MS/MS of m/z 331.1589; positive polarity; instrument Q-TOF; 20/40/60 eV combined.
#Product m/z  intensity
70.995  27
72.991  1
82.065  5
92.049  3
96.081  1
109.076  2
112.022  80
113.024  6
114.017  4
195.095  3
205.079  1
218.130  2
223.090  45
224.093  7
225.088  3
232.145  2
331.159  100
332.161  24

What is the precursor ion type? [M+H]+. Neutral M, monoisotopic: 330.1514. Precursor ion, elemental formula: C17H23N4OS+. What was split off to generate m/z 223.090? C6H8N2. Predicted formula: C17H22N4OS. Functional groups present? amide; tertiary amine; pyridine; piperidine; thiazole. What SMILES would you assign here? Cc1nc(CN2CCC(C(=O)NCc3cccnc3)CC2)cs1.
